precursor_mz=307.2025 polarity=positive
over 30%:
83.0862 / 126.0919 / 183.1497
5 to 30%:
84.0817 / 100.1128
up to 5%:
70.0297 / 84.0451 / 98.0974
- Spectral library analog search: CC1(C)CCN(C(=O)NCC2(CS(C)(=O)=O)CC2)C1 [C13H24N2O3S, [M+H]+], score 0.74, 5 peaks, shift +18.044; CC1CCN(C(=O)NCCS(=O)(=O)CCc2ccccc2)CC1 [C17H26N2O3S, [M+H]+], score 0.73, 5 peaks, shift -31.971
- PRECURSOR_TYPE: [M+H]+
- Candidate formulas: C14H27FN2O4 (-0.9 ppm), C17H26N2O3 (+2.9 ppm), C15H28F2N2S (+3.6 ppm), C17H26F4 (-6.0 ppm); 14 CHNOPSFCl formulas within 10 ppm
- Top-ranked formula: C17H26N2O3
- Assign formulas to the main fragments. 183.1497 C10H19N2O+; 126.0919 C7H12NO+; 83.0862 C6H11+
- What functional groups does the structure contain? methoxy; urea; benzene ring; pyrrolidine
- Structure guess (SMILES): COc1cccc(OC(C)CNC(=O)N2C(C)CCC2C)c1
- Instrument: Bruker timsTOF Pro 2
- Energy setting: 40 eV
- CCS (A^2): 178.5
